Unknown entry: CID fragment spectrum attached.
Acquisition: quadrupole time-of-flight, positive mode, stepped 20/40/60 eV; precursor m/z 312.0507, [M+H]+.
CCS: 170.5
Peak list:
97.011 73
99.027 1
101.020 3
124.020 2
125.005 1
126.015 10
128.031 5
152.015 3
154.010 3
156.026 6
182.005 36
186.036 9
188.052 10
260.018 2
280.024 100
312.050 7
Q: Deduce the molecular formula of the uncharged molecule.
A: C14H11F2NO3S
Q: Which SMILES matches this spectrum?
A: Fc1cc(F)c(NC(=O)Cc2ccsc2)cc1C(=O)OC
